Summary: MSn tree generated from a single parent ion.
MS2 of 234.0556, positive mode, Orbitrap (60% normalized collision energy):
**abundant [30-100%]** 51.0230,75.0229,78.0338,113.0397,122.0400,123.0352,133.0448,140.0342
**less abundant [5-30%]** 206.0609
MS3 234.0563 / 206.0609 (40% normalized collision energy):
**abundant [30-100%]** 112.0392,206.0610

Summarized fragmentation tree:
C12H9FNO3+, minus CO gives C11H9FNO2+
Adduct: [M+H]+
Formula: C12H8FNO3
Smiles: O=C(O)c1ccc(=O)n(-c2ccc(F)cc2)c1
